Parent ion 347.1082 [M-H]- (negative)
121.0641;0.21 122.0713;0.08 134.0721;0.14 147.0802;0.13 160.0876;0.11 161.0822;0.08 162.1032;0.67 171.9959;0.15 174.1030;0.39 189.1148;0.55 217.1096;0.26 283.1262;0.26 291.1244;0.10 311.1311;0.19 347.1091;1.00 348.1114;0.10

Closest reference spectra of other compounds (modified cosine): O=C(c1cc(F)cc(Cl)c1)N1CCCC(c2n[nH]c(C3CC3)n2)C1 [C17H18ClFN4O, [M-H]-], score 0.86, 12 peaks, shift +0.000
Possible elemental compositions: C17H18ClFN4O (+0.5 ppm), C20H17ClN4 (+3.7 ppm), C14H24ClF3O2S (+4.9 ppm), C14H18F2N2O6 (+6.3 ppm); 94 CHNOPSFCl formulas within 10 ppm
What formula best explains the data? C17H18ClFN4O
Give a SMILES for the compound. O=C(c1ccc(F)c(Cl)c1)N1CCCC(c2n[nH]c(C3CC3)n2)C1
Which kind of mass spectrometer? Bruker timsTOF Pro 2
Collision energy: 40 eV
CCS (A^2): 181.2
